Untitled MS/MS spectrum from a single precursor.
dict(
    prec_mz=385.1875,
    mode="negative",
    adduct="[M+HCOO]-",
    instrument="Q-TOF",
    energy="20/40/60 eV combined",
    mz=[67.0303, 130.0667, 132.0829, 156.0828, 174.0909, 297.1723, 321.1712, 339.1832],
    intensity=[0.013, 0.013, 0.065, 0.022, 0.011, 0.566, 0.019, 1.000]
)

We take [M+HCOO]-, so the intact neutral weighs 385.1875 - 44.9982 = 340.1893 Da.
36 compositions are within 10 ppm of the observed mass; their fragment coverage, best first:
C19H24N4O2 -1.8 ppm, 100%
C12H24N10S -3.9 ppm, 100%
C15H20N10 +6.0 ppm, 100%
C15H20N10 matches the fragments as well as C19H24N4O2; still, the formula is C19H24N4O2 (-1.8 ppm, RDBE 10).
Given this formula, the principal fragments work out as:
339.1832 C19H23N4O2-, loss of formic acid from the adduct (CH2O2)
297.1723 C17H21N4O-, loss of C3H4O3
132.0829 C9H10N-, loss of C11H15N3O4
Structural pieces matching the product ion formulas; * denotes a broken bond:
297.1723 *N1Cc2ccccc2CC1C(=O)NCC(C)Cn1cccn1
132.0829 *C1Cc2ccccc2CN1*
In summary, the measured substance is CC(=O)N1Cc2ccccc2CC1C(=O)NCC(C)Cn1cccn1, of composition C19H24N4O2.
